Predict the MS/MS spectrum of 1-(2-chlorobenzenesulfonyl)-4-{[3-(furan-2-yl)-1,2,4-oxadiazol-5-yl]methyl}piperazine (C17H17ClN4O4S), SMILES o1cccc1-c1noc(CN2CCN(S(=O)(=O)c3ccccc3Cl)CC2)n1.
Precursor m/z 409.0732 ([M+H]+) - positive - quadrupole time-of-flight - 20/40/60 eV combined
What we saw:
Strong (30-100%): 273.047
Medium (5-30%): 97.076, 83.060
Weak (0-5%): 68.050, 70.065
Collision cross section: 194.3
